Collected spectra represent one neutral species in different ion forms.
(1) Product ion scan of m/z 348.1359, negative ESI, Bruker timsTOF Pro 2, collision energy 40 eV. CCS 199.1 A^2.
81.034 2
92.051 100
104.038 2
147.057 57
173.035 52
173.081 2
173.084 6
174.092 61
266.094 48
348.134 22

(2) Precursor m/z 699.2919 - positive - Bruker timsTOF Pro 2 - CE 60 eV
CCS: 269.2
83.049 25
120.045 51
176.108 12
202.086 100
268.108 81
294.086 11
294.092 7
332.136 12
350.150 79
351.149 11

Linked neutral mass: 349.1432 from 348.1359 as [M-H]-; 349.1423 from 699.2919 as [2M+H]+
1. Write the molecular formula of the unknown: C20H19N3O3
2. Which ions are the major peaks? from the [2M+H]+ precursor, 350.150 C20H20N3O3+; 268.108 C15H14N3O2+; 202.086 C12H12NO2+; 120.045 C7H6NO+; 83.049 C5H7O+
3. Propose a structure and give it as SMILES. c1(NC(=O)c2ccc(NC(=O)C3CC3C)cc2)ccc2oc(C)nc2c1
